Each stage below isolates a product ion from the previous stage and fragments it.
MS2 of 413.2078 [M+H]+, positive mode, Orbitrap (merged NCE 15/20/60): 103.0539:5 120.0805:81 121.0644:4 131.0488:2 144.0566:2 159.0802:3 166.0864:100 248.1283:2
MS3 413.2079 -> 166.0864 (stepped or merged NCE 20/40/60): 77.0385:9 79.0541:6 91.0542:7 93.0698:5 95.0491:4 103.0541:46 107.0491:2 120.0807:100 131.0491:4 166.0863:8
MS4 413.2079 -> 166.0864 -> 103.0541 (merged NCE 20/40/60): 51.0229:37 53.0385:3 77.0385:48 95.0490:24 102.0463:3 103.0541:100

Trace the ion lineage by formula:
C23H29N2O5+ -(C14H17NO3)-> C9H12NO2+ -(CH5NO2)-> C8H7+
Formula: C23H28N2O5
Smiles: COc1ccc(C2(CNC(=O)NC(Cc3ccccc3)C(=O)O)CCOCC2)cc1
